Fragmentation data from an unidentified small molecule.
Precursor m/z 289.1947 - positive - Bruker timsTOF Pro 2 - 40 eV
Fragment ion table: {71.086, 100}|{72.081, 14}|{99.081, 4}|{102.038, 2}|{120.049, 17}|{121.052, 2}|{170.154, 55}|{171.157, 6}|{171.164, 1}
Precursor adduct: [M+H]+
Monoisotopic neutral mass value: 288.1871
Elemental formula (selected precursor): C14H29N2O2S+
Assign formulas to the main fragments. 170.154 C10H20NO+, 120.049 C4H10NOS+, 71.086 C5H11+
Formula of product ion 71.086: C5H11+
Single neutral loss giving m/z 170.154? C4H9NOS
Composition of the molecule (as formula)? C14H28N2O2S
Anyone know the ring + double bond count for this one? 2
Substructures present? amide, tertiary amine
SMILES: CCC(C)(C)C(=O)NCC(C)(C)N1CCS(=O)CC1
